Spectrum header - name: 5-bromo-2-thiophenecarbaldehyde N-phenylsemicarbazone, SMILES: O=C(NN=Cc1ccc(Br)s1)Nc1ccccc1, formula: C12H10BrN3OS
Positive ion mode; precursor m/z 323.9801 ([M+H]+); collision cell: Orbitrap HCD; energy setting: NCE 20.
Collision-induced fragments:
- Major (30-100%): 94.0651
- Moderate (5-30%): 323.9803 230.9226 204.9432
- Minor (0-5%): 187.9167 120.0444
